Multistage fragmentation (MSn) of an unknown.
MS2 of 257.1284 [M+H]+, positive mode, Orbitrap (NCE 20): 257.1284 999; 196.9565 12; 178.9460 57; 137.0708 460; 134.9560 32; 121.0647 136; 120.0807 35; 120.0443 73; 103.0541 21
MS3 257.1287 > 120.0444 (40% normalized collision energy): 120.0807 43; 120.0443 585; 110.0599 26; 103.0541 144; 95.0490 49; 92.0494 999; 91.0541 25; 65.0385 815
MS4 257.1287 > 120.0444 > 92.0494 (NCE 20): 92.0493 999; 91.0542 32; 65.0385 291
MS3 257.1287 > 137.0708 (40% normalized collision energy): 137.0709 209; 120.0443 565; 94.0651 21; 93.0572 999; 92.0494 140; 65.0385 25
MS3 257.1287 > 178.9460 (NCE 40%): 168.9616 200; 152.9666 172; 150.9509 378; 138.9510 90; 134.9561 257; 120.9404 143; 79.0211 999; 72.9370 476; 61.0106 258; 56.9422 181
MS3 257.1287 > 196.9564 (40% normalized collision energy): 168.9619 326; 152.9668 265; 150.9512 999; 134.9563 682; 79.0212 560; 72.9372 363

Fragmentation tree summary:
C15H17N2O2+ -(C8H11NO)-> C7H6NO+ -(CO)-> C6H6N+
C15H17N2O2+ -(C8H8O)-> C7H9N2O+
Molecular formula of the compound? C15H16N2O2
Enter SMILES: O=C(Cc1cccnc1)NC(CO)c1ccccc1
